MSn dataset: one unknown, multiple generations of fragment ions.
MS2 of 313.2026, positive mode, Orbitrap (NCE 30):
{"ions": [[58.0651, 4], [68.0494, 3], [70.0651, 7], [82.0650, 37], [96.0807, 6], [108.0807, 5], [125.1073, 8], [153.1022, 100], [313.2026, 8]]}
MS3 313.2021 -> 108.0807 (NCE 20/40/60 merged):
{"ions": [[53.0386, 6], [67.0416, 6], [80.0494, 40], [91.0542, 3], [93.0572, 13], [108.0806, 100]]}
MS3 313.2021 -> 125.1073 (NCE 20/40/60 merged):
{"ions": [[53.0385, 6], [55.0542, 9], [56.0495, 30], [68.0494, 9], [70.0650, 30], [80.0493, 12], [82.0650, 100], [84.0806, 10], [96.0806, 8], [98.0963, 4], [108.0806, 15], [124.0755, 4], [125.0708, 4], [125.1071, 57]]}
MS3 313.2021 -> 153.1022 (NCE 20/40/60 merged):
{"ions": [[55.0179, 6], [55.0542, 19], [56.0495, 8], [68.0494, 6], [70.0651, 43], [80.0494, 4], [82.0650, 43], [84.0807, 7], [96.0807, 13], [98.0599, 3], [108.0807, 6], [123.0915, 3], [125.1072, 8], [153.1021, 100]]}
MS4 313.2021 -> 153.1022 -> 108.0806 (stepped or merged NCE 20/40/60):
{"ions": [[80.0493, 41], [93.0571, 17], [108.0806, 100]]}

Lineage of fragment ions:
C18H25N4O+ -(C11H15N3O)-> C7H10N+
C18H25N4O+ -(C11H12N2O)-> C7H13N2+
C18H25N4O+ -(C10H12N2)-> C8H13N2O+ -(CH3NO)-> C7H10N+
ADDUCT	[M+H]+
FORMULA	C18H24N4O
SMILES	CC(C)c1nc2ccccc2n1C1CN(C2CCCNC2=O)C1
